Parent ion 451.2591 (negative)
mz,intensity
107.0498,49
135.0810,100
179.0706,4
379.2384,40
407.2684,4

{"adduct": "[M-H]-", "neutral_mass": "452.2675", "formula": "C27H36N2O4", "fragments": "379.2384 C24H31N2O2-, 135.0810 C9H11O-, 107.0498 C7H7O-", "class": "Phenylpiperidines", "np_class": "Terpenoids; Diterpenoids; Abietane diterpenoids", "name": "Repaglinide", "smiles": "N1(c2ccccc2C(CC(C)C)NC(=O)Cc2ccc(C(=O)O)c(OCC)c2)CCCCC1", "instrument": "Orbitrap ID-X", "collision_energy": "30% (normalized)"}
